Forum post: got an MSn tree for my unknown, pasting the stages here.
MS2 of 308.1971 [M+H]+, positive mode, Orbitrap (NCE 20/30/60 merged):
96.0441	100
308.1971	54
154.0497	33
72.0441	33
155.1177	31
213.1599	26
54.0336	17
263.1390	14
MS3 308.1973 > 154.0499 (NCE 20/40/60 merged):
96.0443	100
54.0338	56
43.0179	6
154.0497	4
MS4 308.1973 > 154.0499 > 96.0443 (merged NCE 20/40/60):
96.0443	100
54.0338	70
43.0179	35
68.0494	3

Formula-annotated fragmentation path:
C16H26N3O3+ -(C9H18N2)-> C7H8NO3+ -(C2H2O2)-> C5H6NO+
1. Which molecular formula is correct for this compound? C16H25N3O3
2. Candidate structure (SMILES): Cc1cnc(COCC(=O)N2CCC3(CCCN3C)CC2)o1
